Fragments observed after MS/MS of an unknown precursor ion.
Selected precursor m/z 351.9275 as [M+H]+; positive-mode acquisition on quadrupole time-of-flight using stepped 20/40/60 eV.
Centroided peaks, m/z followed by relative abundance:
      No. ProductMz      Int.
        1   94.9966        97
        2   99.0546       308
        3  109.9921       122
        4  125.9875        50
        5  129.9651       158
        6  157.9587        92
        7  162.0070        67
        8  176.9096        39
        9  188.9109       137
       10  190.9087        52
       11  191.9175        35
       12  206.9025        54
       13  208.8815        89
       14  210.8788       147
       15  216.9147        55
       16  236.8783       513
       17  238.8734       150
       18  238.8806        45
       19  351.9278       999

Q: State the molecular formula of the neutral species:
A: C8H7BrClN5O2S
Q: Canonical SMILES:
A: Cn1nnc(NS(=O)(=O)c2c(Cl)cccc2Br)n1
